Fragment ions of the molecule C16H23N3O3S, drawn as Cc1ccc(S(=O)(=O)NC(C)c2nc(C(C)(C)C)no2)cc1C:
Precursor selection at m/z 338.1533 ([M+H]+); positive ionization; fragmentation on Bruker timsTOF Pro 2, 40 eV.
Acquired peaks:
{169.0323, 18} (C8H9O2S+), {133.0767, 5} (C8H9N2+), {123.0814, 3}, {105.0709, 100} (C8H9+), {103.0550, 7} (C8H7+), {79.0555, 7}, {77.0396, 5} (C6H5+)
